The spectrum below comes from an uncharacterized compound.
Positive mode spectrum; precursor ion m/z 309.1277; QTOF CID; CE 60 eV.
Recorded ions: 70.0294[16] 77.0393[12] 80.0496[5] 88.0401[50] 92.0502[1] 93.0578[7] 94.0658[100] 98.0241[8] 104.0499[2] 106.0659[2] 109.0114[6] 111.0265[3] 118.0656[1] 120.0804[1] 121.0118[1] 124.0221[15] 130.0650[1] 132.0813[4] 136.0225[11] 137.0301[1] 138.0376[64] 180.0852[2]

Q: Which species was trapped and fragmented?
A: [M+H]+
Q: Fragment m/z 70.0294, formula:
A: C3H4NO+
Q: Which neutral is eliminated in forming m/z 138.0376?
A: C8H13NO3
Q: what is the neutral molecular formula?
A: C15H20N2O3S
Q: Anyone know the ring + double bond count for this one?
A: 7
Q: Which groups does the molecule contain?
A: amide; methoxy; carbamate; thioether; benzene ring
Q: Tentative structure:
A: COC(=O)NCCC(=O)N1CCC(C)Sc2ccccc21
